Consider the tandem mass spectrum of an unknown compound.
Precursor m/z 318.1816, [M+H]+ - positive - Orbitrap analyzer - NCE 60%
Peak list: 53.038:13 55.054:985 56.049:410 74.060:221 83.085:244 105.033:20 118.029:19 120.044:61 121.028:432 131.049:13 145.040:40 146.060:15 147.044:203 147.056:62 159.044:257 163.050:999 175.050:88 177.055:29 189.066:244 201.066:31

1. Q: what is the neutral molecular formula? C17H23N3O3
2. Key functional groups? alcohol; secondary amine; benzene ring
3. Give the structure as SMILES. OC(CNC1CCCCC1)COc1ccc(-c2nnco2)cc1
